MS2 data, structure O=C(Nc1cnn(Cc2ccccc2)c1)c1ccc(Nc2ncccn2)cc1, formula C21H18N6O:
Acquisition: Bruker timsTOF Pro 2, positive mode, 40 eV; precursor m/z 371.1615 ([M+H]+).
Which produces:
Ion m/z;INTENSITY
91.054;100
170.072;8
172.088;3
198.067;44
